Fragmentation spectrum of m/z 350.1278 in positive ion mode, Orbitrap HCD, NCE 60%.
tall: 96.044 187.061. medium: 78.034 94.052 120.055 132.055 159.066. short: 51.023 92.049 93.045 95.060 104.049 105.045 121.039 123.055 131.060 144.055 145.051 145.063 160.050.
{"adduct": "[M+H]+", "formula": "C15H19N5O3S", "fragments": "187.061 C9H7N4O+; 160.050 C8H6N3O+; 159.066 C8H7N4+; 145.063 C8H7N3+; 144.055 C8H6N3+; 96.044 C5H6NO+; 78.034 C5H4N+", "smiles": "CCN(C(=O)c1cnn(-c2ccccn2)c1N)C1CCS(=O)(=O)C1"}
